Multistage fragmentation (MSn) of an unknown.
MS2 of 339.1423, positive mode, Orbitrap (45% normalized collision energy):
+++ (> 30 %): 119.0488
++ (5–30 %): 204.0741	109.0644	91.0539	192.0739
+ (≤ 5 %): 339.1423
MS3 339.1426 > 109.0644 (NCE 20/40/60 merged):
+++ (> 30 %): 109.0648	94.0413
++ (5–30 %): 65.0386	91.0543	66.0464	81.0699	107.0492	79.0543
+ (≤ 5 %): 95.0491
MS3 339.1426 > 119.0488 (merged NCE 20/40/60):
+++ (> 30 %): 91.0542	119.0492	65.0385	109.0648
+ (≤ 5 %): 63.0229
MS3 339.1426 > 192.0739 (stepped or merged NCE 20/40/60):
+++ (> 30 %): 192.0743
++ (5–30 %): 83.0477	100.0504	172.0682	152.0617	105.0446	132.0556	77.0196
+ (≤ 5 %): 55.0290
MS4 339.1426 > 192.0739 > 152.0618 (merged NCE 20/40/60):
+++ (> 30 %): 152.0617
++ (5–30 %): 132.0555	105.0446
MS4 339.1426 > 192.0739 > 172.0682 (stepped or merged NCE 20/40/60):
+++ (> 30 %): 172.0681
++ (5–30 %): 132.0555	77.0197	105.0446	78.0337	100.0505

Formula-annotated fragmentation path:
C16H18F3N4O+ -(C8H11F3N4)-> C8H7O+
C16H18F3N4O+ -(C9H9NO)-> C7H9F3N3+ -(F2H2)-> C7H7FN3+
C16H18F3N4O+ -(C9H9NO)-> C7H9F3N3+ -(FH)-> C7H8F2N3+
1. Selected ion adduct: [M+H]+
2. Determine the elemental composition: C16H17F3N4O
3. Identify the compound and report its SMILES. Cc1cccc(C(=O)NCc2nnc3n2CCC(C(F)(F)F)C3)c1
